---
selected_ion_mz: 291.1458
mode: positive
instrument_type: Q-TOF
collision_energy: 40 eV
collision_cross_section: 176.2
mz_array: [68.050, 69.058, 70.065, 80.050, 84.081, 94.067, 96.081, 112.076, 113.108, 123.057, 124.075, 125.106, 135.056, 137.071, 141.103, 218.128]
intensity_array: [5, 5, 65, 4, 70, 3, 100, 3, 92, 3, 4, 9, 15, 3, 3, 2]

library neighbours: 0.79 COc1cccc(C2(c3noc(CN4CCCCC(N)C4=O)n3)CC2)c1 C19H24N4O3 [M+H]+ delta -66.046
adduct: [M+H]+
formula: C14H18N4O3
groups: lactam, primary amine, furan
smiles: Cc1ccc(-c2noc(CN3CCCCC(N)C3=O)n2)o1
name: 3-amino-1-{[3-(5-methylfuran-2-yl)-1,2,4-oxadiazol-5-yl]methyl}azepan-2-one
